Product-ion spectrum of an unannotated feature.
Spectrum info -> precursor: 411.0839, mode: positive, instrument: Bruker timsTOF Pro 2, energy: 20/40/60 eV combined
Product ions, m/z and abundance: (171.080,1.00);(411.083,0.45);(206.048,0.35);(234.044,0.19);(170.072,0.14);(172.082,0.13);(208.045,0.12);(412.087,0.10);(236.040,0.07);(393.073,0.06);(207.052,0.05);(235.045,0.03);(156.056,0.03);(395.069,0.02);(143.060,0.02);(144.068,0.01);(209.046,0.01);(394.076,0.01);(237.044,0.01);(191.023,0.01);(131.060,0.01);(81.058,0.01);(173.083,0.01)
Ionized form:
[M+H]+
Monoisotopic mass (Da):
410.0757
Assign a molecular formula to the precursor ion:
C18H15ClF3N4O2+
Major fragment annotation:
393.073 C18H13ClF3N4O+, 206.048 C10H9ClN3+, 170.072 C10H8N3+
Identify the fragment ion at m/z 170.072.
C10H8N3+
Neutral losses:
H2O (water) to 393.073
Best-fit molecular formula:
C18H14ClF3N4O2
Index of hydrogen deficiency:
12
Substructures:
amide, benzene ring, pyridine, pyrazole, trifluoromethyl, aryl chloride
Deduced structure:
Cc1cc(C)n(-c2ccc(Cl)c(C(=O)Nc3ccc(OC(F)(F)F)cc3)n2)n1
